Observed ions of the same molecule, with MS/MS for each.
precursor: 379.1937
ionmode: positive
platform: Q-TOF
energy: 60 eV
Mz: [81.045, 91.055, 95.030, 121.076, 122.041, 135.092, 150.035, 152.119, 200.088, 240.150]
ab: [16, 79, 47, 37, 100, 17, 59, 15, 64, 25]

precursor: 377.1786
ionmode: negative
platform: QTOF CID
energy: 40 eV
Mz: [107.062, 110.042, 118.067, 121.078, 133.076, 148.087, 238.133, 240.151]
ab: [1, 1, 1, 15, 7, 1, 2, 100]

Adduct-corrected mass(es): 378.1864 from 379.1937 as [M+H]+, 378.1859 from 377.1786 as [M-H]-.
formula: C22H23FN4O
fragments: from the [M+H]+ precursor, 200.088 C13H11FN+, 150.035 C8H5FNO+, 122.041 C7H5FN+, 95.030 C6H4F+, 91.055 C7H7+
smiles: O=C(Nc1ccc(F)cc1)C(c1ccccc1)N1CCC(c2ccn[nH]2)CC1
